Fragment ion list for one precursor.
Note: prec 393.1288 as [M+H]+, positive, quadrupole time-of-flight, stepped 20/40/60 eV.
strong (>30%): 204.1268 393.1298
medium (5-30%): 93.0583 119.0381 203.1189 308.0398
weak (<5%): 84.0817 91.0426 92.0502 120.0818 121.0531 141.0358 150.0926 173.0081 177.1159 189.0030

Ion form [M+H]+; neutral M computed as 393.1288 - 1.0073 = 392.1215.
Accurate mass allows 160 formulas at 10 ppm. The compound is C19H21FN2O4S (+2.3 ppm, 10 rings plus double bonds).
The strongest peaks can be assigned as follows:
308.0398 C14H11FNO4S+, loss of piperidine (C5H11N)
173.0081 C7H6FO2S+, loss of C12H16N2O2
Proposed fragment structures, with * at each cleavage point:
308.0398 *C(=O)c1cccc(NS(=O)(=O)c2ccc(OC)cc2F)c1
Best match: O(C)c1ccc(S(=O)(=O)Nc2cccc(C(=O)N3CCCCC3)c2)c(F)c1 [C19H21FN2O4S]
